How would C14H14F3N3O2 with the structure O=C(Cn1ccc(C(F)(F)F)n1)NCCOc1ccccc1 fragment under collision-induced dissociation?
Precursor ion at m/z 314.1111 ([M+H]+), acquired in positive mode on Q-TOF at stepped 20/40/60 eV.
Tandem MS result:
strong (>30%): 149.033 [C5H4F3N2+] 220.070 [C8H9F3N3O+]
medium (5-30%): 101.020 129.026 [C5H3F2N2+] 156.037 [C6H4F2N3+] 176.044 [C6H5F3N3+] 200.064
weak (<5%): 72.045 [C3H6NO+] 79.029 [C4H3N2+] 99.036 [C4H4FN2+] 102.015 [C4H2F2N+] 314.111 [C14H15F3N3O2+]
Ion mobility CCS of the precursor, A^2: 170.2
